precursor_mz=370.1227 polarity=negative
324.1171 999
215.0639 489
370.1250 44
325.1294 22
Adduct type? [M+HCOO]-. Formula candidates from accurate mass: C10H20F5N3OS (-0.7 ppm), C15H17F2N3O3 (+2.2 ppm), C10H18ClF2N7O (+4.8 ppm), C16H24NO2PS (-6.3 ppm); 45 CHNOPSFCl formulas within 10 ppm. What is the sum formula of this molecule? C15H17F2N3O3. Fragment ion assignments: 324.1171 C15H16F2N3O3-, 215.0639 C9H9F2N2O2-. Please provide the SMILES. Cc1noc(C)c1CNC(=O)NCc1cccc(OC(F)F)c1. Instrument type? Bruker timsTOF Pro 2. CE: 20 eV. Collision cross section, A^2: 182.3.
